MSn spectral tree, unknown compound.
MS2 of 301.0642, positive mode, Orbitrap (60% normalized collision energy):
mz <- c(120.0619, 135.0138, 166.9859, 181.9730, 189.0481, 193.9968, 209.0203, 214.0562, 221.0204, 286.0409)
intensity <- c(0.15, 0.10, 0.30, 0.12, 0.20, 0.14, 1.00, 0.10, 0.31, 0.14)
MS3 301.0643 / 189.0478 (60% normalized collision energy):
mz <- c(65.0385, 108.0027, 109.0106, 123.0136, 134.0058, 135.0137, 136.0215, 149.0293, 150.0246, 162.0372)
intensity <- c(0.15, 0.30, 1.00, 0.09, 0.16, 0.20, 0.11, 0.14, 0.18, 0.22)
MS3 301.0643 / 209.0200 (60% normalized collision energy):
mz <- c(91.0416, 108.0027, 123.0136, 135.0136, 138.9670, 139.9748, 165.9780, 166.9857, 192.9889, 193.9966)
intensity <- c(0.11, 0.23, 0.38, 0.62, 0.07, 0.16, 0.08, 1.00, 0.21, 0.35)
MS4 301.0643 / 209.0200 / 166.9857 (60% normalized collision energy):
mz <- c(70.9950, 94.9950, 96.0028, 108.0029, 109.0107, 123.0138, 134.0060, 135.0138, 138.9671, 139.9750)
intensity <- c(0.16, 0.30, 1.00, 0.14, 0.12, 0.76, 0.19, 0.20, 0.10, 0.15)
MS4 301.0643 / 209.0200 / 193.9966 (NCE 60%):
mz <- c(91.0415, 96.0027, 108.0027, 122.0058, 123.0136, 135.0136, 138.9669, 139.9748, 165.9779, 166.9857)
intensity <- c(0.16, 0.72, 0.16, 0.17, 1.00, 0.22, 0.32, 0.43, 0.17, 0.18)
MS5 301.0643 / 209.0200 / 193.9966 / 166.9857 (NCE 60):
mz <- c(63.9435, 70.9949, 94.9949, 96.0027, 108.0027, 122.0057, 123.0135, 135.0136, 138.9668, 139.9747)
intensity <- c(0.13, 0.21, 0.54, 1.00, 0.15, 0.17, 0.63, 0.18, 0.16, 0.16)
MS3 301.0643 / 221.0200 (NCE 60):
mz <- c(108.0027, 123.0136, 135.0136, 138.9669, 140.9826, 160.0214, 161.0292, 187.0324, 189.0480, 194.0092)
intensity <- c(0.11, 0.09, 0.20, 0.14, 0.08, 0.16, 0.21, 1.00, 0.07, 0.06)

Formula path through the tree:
C13H15F2N2S2+, minus C3H6F2S gives C10H9N2S+
C13H15F2N2S2+, minus C4H6F2 gives C9H9N2S2+, minus C2H4N gives C7H5NS2+
C13H15F2N2S2+, minus C4H6F2 gives C9H9N2S2+, minus CH3 gives C8H6N2S2+, minus CHN gives C7H5NS2+
C13H15F2N2S2+, minus C3H6F2 gives C10H9N2S2+
1. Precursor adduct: [M+H]+
2. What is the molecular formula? C13H14F2N2S2
3. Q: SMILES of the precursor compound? CSc1cccc2sc(N3CCC(F)(F)CC3)nc12
4. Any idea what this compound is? 2-(4,4-difluoropiperidin-1-yl)-4-(methylsulfanyl)-1,3-benzothiazole
